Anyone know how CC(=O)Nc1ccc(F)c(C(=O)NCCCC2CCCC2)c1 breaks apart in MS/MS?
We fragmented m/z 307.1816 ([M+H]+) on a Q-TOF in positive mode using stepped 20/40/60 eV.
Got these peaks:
BEGIN PEAKS
69.070  3;
83.030  5;
110.040  10;
111.025  3;
112.056  9;
138.036  5;
152.051  4;
154.067  2;
180.046  67;
197.073  5;
307.182  100
END PEAKS
CCS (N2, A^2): 178.8
